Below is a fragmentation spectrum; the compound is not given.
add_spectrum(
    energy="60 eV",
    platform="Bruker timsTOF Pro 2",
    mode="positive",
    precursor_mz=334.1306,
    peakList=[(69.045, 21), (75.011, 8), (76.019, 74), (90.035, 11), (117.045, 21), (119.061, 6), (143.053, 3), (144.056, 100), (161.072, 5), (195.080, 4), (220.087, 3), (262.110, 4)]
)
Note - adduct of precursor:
[M+H]+
What's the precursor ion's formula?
C18H16N5O2+
Assigned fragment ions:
161.072 C9H9N2O+; 144.056 C8H6N3+; 119.061 C7H7N2+; 117.045 C7H5N2+; 90.035 C6H4N+; 76.019 C5H2N+; 75.011 C5HN+; 69.045 C3H5N2+
Assignment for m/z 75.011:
C5HN+
Neutral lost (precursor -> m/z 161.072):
C9H7N3O
Provide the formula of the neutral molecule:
C18H15N5O2
What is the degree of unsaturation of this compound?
14
SMILES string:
CC1C(=O)Nc2ccccc2N1C(=O)c1cc(-n2cccn2)ccn1
